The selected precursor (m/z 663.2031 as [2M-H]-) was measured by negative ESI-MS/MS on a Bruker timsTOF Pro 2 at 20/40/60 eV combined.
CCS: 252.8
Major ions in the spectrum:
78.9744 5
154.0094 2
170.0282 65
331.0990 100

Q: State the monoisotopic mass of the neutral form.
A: 332.1055
Q: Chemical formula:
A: C14H16N6O2S
Q: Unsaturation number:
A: 10
Q: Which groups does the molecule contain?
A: sulfonamide; benzene ring
Q: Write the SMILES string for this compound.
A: Cc1nc2ccc(NCCc3ccc(S(N)(=O)=O)cc3)nn2n1
Q: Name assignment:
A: 4-[2-({2-methyl-[1,2,4]triazolo[1,5-b]pyridazin-6-yl}amino)ethyl]benzene-1-sulfonamide
